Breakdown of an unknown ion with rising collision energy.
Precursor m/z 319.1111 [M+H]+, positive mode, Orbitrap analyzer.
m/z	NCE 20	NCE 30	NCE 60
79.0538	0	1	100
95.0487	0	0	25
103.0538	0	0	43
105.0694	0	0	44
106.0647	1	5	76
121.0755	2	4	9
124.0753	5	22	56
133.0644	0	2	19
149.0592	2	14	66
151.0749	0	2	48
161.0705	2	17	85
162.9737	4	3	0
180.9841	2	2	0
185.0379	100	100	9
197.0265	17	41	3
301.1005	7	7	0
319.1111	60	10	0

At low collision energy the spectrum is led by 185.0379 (C7H9N2O2S+); at high energy, 79.0538 (C6H7+) takes over.
{"fragments": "197.0265 C9H9O3S+; 185.0379 C7H9N2O2S+; 133.0644 C9H9O+; 106.0647 C7H8N+; 105.0694 C8H9+; 103.0538 C8H7+; 79.0538 C6H7+", "formula": "C16H18N2O3S", "smiles": "Cc1cccnc1CNS(=O)(=O)c1ccc2c(c1)CC(C)O2"}
